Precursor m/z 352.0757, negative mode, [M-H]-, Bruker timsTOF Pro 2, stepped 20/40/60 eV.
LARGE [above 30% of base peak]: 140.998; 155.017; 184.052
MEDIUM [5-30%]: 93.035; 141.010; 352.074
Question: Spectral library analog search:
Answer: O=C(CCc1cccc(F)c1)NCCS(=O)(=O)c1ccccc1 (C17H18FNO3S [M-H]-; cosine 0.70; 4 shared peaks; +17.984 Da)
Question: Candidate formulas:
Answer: C18H15N3O3S (-1.2 ppm), C11H9F2N9O3 (+9.4 ppm), C14H21ClFNO4S (-9.7 ppm); 107 CHNOPSFCl formulas within 10 ppm
Question: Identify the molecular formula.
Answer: C18H15N3O3S
Question: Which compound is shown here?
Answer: N-[2-(benzenesulfonyl)ethyl]-8-oxa-3,5-diazatricyclo[7.4.0.0,2,7]trideca-1(9),2(7),3,5,10,12-hexaen-6-amine
Question: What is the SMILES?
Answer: O=S(=O)(CCNc1ncnc2c1oc1ccccc12)c1ccccc1
